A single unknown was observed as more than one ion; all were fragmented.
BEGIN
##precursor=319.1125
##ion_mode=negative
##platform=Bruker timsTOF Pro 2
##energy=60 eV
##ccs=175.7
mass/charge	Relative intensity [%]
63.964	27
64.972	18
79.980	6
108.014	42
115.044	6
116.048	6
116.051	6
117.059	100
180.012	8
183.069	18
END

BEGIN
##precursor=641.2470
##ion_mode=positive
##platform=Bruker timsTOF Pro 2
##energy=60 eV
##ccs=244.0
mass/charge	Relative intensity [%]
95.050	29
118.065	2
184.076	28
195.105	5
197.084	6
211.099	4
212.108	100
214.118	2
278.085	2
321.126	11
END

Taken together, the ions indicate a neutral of 320.1198 from 319.1125 as [M-H]-; 320.1199 from 641.2470 as [2M+H]+.
{"formula": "C16H20N2O3S", "fragments": "from the [M-H]- precursor, 183.069 C12H9NO-; 117.059 C8H7N-; 108.014 C2H6NO2S-; 64.972 HO2S-; 63.964 O2S-", "smiles": "CCNS(=O)(=O)c1ccc2c(c1)N(C(=O)C1=CCCC1)CC2"}
